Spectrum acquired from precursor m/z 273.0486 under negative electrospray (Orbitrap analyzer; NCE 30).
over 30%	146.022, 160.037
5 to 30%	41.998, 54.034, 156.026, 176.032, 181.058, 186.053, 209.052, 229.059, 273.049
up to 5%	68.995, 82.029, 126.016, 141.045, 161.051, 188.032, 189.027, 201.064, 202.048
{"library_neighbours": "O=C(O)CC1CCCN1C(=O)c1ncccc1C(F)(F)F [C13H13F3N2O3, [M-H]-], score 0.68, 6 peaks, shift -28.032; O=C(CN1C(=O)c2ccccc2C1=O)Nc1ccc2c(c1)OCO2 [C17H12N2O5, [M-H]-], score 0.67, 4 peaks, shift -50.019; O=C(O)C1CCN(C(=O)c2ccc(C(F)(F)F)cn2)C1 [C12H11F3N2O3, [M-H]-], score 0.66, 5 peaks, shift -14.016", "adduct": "[M-H]-", "candidate_formulas": "C9H14N4O2S2 (+0.2 ppm), C9H11F5N2S (-1.6 ppm), C17H10N2S (-2.2 ppm), C11H9F3N2O3 (-2.4 ppm); 24 CHNOPSFCl formulas within 5 ppm", "formula": "C11H9F3N2O3", "smiles": "c1(C(=O)NC2(C(=O)O)CC2)ccc(C(F)(F)F)cn1", "name": "1-[5-(trifluoromethyl)pyridine-2-amido]cyclopropane-1-carboxylic acid"}
